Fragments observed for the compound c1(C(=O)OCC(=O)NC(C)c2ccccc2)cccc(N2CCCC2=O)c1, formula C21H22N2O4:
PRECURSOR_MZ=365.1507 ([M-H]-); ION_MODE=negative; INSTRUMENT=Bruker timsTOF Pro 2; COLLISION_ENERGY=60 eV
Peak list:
84.045,479;160.077,1000;160.085,136
Collision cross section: 187.2
